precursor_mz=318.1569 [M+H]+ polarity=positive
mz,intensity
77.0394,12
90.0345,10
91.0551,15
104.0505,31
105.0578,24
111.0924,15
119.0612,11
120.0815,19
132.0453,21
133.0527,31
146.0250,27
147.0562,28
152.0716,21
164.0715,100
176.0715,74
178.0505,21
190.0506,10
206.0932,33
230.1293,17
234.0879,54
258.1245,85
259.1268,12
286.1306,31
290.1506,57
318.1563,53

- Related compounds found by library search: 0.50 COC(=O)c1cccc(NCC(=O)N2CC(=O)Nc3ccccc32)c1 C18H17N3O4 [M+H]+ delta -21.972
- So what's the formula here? C15H19N5O3
- Which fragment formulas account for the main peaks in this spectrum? 286.1306 C14H16N5O2+, 176.0715 C10H10NO2+, 164.0715 C9H10NO2+, 133.0527 C6H5N4+, 104.0505 C7H6N+
- Proposed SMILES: C(C(=O)Nc1ccc(C(=O)OC)cc1)n1nnnc1C(C)(C)C
- Instrument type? Bruker timsTOF Pro 2
- Which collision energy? 20/40/60 eV combined
- CCS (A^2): 186.3
